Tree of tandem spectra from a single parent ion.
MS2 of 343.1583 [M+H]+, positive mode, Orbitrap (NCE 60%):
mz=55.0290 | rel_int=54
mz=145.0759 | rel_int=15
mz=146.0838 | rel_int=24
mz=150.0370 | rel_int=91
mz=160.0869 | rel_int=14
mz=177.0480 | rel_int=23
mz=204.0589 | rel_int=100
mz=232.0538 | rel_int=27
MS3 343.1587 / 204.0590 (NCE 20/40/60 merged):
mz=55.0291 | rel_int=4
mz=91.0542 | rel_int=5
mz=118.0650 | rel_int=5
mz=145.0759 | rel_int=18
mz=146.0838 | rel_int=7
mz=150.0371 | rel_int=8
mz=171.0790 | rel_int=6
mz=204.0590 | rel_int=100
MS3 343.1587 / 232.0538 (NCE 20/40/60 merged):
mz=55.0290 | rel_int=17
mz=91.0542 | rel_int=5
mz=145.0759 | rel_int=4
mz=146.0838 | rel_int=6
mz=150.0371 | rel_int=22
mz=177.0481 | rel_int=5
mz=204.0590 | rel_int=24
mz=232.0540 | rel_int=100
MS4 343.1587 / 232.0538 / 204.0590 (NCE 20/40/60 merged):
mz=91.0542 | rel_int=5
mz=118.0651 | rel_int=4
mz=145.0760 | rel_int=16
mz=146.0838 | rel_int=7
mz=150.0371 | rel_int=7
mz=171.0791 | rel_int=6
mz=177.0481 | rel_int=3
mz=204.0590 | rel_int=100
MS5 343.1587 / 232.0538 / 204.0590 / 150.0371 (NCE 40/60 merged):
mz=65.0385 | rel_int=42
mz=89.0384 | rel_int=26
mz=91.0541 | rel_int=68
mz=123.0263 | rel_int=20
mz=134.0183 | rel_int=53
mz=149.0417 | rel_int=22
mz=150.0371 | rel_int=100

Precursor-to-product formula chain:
C18H23N4OS+, minus C8H13NO gives C10H10N3S+
C18H23N4OS+, minus C7H13N gives C11H10N3OS+, minus CO gives C10H10N3S+, minus C2H2N2 gives C8H8NS+
formula: C18H22N4OS
smiles: Cc1ccc(-n2cnnc2SCC(=O)N2CCC(C3CC3)C2)cc1
